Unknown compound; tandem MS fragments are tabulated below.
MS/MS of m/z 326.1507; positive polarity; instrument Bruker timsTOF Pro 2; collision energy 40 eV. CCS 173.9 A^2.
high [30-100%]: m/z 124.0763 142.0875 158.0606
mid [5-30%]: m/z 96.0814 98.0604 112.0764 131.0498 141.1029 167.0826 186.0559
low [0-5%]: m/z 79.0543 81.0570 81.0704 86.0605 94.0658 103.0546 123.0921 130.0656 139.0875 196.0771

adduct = [M+H]+
formula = C18H19N3O3
smiles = O=C(Cc1cc2ccccc2c(=O)[nH]1)N1CC(N2CCCC2=O)C1
